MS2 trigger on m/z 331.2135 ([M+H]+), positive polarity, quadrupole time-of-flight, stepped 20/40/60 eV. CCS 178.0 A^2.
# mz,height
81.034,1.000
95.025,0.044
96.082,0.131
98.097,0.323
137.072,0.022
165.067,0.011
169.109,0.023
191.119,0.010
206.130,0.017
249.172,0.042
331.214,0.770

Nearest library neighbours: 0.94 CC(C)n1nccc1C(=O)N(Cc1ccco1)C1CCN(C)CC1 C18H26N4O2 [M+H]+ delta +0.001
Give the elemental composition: C18H26N4O2
What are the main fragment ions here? 249.172 C13H21N4O+; 98.097 C6H12N+; 96.082 C6H10N+; 95.025 C4H3N2O+; 81.034 C5H5O+
SMILES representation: CCCn1nccc1C(=O)N(Cc1ccco1)C1CCN(C)CC1
